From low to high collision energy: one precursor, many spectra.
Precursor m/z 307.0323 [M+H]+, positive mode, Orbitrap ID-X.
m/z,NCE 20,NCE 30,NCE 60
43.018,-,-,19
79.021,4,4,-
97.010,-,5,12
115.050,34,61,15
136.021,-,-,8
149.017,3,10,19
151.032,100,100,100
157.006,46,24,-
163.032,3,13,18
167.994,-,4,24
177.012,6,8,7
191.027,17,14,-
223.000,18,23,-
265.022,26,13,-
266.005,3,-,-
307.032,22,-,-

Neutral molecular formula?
C12H10N4O2S2
SMILES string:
Cc1nnc(SCC(=O)Nc2nc3ccccc3s2)o1
